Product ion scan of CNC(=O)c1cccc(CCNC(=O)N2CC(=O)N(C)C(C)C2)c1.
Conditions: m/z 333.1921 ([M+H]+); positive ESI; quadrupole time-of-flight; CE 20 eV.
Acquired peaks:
mass	Rel. Int. [%]	Ion
99.092	7	C5H11N2+
101.108	10	C5H13N2+
127.088	25	C6H11N2O+
129.103	90	C6H13N2O+
161.108	4	C10H13N2+
205.098	39	C11H13N2O2+
274.156	5	C15H20N3O2+
302.151	37	C16H20N3O3+
315.183	13	C17H23N4O2+
333.193	100	C17H25N4O3+
Ion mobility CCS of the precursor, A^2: 173.7
